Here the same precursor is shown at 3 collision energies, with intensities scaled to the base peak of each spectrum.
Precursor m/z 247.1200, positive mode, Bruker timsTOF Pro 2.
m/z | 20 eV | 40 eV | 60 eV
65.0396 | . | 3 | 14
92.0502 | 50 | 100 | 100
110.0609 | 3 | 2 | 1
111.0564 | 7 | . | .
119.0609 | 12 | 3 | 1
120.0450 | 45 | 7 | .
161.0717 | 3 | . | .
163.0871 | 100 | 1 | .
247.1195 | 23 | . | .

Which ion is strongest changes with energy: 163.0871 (C9H11N2O+) at the low end, 92.0502 (C6H6N+) at the high end.
1. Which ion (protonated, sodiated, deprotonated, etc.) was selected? [M+H]+
2. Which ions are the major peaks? 163.0871 C9H11N2O+, 120.0450 C7H6NO+, 119.0609 C7H7N2+, 92.0502 C6H6N+
3. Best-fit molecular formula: C12H14N4O2
4. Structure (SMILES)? Cc1cccc(C(=O)NC(C)c2nc(C)no2)n1
